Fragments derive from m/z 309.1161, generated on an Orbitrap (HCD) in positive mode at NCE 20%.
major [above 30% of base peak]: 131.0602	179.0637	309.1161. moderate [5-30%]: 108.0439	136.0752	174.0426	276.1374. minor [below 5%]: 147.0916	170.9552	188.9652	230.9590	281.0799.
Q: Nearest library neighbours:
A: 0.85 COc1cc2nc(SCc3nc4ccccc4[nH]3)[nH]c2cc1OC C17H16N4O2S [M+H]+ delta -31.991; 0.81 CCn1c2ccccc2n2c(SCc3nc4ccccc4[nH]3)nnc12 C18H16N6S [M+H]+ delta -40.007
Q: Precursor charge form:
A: [M+H]+
Q: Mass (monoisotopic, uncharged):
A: 308.1096
Q: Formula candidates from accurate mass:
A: C9H20N6O2S2 (-0.3 ppm), C17H16N4S (-2.4 ppm), C19H17ClN2 (+2.6 ppm), C14H22F2OS2 (+2.6 ppm); 21 CHNOPSFCl formulas within 5 ppm
Q: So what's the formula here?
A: C17H16N4S
Q: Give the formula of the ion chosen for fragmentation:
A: C17H17N4S+
Q: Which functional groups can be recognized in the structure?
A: thioether, benzene ring, imidazole
Q: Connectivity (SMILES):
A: CCn1c(SCc2nc3ccccc3[nH]2)nc2ccccc21
